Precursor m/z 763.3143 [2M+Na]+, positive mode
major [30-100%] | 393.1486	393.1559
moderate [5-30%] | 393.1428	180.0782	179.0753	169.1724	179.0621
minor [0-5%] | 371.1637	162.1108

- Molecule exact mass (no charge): 370.1617
- Proposed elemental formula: C17H21F3N4O2
- Parent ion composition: C34H42F6N8NaO4+
- Total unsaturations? 8
- Compound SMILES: Cc1nc2cc(O)nn2c(C)c1CCC(=O)N1CCC(C(F)(F)F)CC1
- Which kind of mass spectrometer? Bruker timsTOF Pro 2
- Collision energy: 40 eV
- Collision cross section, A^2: 265.6
